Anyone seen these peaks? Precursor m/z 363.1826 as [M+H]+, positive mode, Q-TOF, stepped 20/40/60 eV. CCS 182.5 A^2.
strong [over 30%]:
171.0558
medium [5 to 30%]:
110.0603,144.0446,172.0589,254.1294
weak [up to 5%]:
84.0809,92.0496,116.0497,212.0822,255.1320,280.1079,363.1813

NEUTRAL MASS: 362.1743
PRECURSOR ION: C21H23N4O2+
FRAGMENTS: 254.1294 C15H16N3O+, 212.0822 C12H10N3O+, 171.0558 C10H7N2O+, 144.0446 C9H6NO+, 110.0603 C6H8NO+
DIAGNOSTIC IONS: 84.0809 = tetrahydropyridinium (piperidine type)
FORMULA: C21H22N4O2
RDBE: 13
SMILES: Cc1ccc(OC2CCN(C(=O)c3c[nH]nc3-c3ccccc3)CC2)nc1
